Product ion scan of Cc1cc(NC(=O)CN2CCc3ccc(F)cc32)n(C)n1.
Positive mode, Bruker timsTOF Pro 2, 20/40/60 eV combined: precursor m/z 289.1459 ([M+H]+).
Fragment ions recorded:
> 30 %: 150.0720 [C9H9FN+]
5–30 %: 135.0482 [C8H6FN+]; 289.1467 [C15H18FN4O+]; 103.0547 [C8H7+]; 130.0656 [C9H8N+]
≤ 5 %: 148.0561 [C9H7FN+]; 123.0608 [C8H8F+]; 133.0452 [C9H6F+]
